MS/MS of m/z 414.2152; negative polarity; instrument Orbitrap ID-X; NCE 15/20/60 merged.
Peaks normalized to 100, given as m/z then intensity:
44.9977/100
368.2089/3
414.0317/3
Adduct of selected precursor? [M+HCOO]-
Which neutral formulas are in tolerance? C17H36FNO2S2 (-0.4 ppm), C20H27N5O2 (+1.4 ppm), C18H32N3O3P (-3.1 ppm); 17 CHNOPSFCl formulas within 5 ppm
Which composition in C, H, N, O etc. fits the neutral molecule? C20H27N5O2
Peak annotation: 368.2089 C20H26N5O2-
Which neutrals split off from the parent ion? CH2O2 (formic acid from the adduct) to 368.2089
What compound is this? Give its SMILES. n1cc2c(C(=O)N3CCCC(NC(C)=O)C3)cc(C3CC3)nc2n1C(C)C
